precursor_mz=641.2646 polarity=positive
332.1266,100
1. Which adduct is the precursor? [2M+Na]+
2. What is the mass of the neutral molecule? 309.1376
3. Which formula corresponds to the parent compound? C16H20FNO4
4. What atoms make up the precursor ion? C32H40F2N2NaO8+
5. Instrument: Bruker timsTOF Pro 2
6. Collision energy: 40 eV
7. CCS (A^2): 228.8
